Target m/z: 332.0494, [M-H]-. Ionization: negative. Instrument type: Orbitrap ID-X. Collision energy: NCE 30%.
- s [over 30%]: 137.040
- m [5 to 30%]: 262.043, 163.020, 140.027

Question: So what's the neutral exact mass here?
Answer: 333.0568
Question: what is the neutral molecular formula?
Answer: C17H13ClFNO3
Question: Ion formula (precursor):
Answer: C17H12ClFNO3-
Question: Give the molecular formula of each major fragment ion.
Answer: 163.020 C9H4FO2-, 140.027 C7H7ClN-, 137.040 C8H6FO-
Question: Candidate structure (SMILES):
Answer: Cc1ccc(Cl)cc1NC(=O)C(=O)C=C(O)c1ccc(F)cc1
Question: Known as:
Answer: SEC inhibitor KL-2
